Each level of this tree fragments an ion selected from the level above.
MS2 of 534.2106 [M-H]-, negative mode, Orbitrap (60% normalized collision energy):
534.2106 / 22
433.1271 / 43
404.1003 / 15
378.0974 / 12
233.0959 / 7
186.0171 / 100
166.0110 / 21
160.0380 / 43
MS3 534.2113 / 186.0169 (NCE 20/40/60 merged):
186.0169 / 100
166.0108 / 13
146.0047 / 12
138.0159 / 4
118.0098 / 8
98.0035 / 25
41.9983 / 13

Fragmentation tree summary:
C29H27F3N5O2-, minus C21H24N4O gives C8H3F3NO-
MolecularFormula:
C29H28F3N5O2
Best-matching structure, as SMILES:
Cc1ccc(C(=O)Nc2cccc(C(F)(F)F)c2)cc1-c1ccc2nc(NCCN3CCOCC3)ncc2c1
State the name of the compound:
AMG-47a
